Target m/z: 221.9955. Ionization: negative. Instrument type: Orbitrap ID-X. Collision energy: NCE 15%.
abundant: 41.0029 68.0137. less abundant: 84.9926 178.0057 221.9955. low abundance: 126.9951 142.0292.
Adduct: [M-H]-
Fragments: 178.0057 C9H5ClNO-; 68.0137 C3H2NO-
Formula: C10H6ClNO3
Groups: carboxylic acid; benzene ring; aryl chloride
Smiles: O=C(O)c1conc1-c1ccc(Cl)cc1
